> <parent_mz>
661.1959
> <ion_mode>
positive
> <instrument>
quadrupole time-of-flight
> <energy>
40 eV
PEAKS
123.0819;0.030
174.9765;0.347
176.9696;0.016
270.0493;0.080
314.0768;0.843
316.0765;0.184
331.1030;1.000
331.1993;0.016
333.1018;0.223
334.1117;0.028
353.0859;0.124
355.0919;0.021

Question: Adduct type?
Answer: [2M+H]+
Question: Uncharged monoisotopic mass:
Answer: 330.0947
Question: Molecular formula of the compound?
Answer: C15H17ClF2N2O2
Question: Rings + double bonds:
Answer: 7
Question: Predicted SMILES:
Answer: NC(=O)CC1CCCN(C(=O)c2cc(F)c(Cl)cc2F)CC1
